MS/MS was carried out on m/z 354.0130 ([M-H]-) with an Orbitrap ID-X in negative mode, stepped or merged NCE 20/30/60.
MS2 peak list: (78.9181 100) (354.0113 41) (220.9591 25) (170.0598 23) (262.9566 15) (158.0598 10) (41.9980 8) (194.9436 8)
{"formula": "C18H14BrNO2", "groups": "amide; benzene ring; aryl bromide", "smiles": "O=C(NCc1ccccc1)C1=Cc2cc(Br)ccc2OC=C1"}
